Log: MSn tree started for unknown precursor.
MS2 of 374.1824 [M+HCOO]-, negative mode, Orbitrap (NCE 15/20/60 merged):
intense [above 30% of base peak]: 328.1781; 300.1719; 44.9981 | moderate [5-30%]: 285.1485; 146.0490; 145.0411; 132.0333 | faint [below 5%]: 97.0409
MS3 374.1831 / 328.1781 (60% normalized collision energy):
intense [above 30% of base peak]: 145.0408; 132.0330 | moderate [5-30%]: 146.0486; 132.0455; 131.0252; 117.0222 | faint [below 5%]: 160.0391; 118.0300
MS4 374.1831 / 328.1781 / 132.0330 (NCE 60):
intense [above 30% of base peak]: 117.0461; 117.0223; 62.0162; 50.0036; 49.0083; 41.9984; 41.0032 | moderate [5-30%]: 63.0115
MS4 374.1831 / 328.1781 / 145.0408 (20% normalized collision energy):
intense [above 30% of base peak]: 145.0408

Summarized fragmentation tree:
C18H24N5O4-, minus CH2O2 gives C17H22N5O2-
- Formula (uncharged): C17H23N5O2
- Proposed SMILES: COc1ccc(-c2cn(CC(=O)NC3CCCCCC3)nn2)cn1
